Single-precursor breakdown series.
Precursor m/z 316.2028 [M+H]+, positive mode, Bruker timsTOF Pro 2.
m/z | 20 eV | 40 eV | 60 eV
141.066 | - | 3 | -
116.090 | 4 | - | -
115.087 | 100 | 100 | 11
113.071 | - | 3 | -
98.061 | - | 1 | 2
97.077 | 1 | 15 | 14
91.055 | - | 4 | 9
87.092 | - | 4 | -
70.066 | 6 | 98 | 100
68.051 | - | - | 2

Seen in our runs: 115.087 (C5H11N2O+) tops the low-energy scan, 70.066 (C4H8N+) tops the high-energy scan.
1. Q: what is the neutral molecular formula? C18H25N3O2
2. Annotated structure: O=C(NCC1(Cc2ccccc2)CCC1)NC1CCCNC1=O
3. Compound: 3-[(1-benzylcyclobutyl)methyl]-1-(2-oxopiperidin-3-yl)urea
